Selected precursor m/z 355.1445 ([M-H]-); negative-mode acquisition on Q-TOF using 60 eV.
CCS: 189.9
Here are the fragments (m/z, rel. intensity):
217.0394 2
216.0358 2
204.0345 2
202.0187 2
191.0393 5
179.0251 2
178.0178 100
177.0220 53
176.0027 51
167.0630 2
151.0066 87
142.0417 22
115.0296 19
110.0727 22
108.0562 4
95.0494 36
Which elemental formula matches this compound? C18H21ClN6
Can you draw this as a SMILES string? Cc1cc(N2CCCC(Nc3ncnc4cc(Cl)ccc34)C2)n(C)n1
